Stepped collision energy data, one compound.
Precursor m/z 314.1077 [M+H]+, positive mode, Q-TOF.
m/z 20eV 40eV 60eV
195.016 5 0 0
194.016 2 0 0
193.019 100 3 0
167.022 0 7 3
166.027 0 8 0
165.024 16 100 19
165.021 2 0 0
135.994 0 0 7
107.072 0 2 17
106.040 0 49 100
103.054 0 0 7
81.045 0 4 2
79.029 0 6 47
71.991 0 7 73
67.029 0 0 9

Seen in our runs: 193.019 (C7H5N4OS+) tops the low-energy scan, 106.040 (C5H4N3+) tops the high-energy scan.
1. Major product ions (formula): 193.019 C7H5N4OS+, 165.024 C6H5N4S+, 107.072 C7H9N+, 106.040 C5H4N3+, 79.029 C4H3N2+, 71.991 C2H2NS+
2. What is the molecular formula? C15H15N5OS
3. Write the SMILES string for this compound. c1cc(NC(=O)CSc2ncc(C#N)c(N)n2)cc(C)c1C
4. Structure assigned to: 2-[(4-amino-5-cyanopyrimidin-2-yl)sulfanyl]-N-(3,4-dimethylphenyl)acetamide
